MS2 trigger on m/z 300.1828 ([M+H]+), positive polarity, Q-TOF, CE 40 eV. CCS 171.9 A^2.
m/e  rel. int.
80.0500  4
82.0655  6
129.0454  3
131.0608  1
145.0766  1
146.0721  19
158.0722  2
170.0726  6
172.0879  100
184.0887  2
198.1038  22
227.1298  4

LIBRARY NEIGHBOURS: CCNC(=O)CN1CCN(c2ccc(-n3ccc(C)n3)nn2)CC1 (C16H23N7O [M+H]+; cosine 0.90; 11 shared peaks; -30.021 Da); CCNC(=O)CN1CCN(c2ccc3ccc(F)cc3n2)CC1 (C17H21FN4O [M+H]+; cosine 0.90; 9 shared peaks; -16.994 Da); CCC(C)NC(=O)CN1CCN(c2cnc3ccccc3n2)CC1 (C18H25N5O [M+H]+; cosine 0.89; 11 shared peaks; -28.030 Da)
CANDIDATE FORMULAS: C8H23ClFN9 (+2.1 ppm), C16H21N5O (+3.1 ppm), C16H29NS2 (+4.6 ppm), C8H25N7O3S (+5.2 ppm); 15 CHNOPSFCl formulas within 10 ppm
FORMULA: C16H21N5O
FRAGMENTS: 198.1038 C12H12N3+, 172.0879 C10H10N3+, 170.0726 C10H8N3+, 146.0721 C8H8N3+, 82.0655 C5H8N+
SMILES: c12ccccc1cnnc2N1CCN(CCC(=O)NC)CC1
